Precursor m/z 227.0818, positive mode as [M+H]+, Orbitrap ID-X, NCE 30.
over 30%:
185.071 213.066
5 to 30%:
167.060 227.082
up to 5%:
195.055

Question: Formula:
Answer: C13H10N2O2
Question: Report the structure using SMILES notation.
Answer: COC(=O)c1nccc2c1[nH]c1ccccc12
Question: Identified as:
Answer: Methyl 9H-pyrido(3,4-b)indole-1-carboxylate
